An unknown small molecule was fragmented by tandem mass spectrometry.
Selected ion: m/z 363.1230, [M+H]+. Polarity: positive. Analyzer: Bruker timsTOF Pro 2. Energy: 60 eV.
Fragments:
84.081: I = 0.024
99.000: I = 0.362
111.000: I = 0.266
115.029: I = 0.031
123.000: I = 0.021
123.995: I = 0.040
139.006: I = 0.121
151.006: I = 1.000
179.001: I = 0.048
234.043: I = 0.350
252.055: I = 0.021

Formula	C17H19ClN4O3
Smiles	n1c(C(=O)N2CCCCC2C(=O)O)nc(CC)n1-c1ccccc1Cl
